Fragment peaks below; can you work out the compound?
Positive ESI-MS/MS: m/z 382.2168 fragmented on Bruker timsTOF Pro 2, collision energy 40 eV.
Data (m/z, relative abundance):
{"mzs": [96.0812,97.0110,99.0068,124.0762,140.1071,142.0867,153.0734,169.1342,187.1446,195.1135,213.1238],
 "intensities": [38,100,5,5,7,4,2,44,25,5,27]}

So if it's [M+H]+, the molecule itself is 382.2168 - 1.0073 = 381.2095 Da.
formula_candidates=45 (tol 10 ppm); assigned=C19H31N3O3S; error=+2.4 ppm; rdbe=6
Which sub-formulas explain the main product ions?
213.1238 C10H17N2O3+, loss of C9H15NS
195.1135 C10H15N2O2+, loss of C9H17NOS
187.1446 C9H19N2O2+, loss of C10H13NOS
169.1342 C9H17N2O+, loss of C10H15NO2S
140.1071 C8H14NO+, loss of C11H18N2O2S
97.0110 C5H5S+, loss of C14H27N3O3
96.0812 C6H10N+, loss of C13H22N2O3S
Here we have 3-[(dimethylcarbamoyl)methyl]-3-hydroxy-N-[3-methyl-1-(thiophen-2-yl)butyl]piperidine-1-carboxamide, C19H31N3O3S, whose SMILES is CC(C)CC(NC(=O)N1CCCC(O)(CC(=O)N(C)C)C1)c1cccs1.
